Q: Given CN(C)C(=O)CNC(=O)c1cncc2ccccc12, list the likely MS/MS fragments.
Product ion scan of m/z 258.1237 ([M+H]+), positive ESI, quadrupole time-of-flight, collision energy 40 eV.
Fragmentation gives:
mz,intensity
128.050,999
129.058,568
130.066,130
142.067,49
156.045,252
157.076,153
158.061,152
185.072,887
Collision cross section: 162.6
